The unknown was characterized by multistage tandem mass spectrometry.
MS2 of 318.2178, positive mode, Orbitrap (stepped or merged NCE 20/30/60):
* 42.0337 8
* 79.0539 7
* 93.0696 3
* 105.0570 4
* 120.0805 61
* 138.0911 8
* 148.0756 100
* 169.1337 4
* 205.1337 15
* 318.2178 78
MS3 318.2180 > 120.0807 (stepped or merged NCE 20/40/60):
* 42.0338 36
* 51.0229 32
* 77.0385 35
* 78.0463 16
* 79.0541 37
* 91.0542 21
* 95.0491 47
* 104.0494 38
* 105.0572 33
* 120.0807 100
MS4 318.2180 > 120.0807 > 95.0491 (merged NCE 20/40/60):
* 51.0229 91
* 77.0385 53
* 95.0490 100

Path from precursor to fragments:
C18H28N3O2+ -(C10H18N2O2)-> C8H10N+
ADDUCT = [M+H]+
FORMULA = C18H27N3O2
SMILES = CN(C)c1cccc(C(=O)N2CCCN(C3CCOC3)CC2)c1
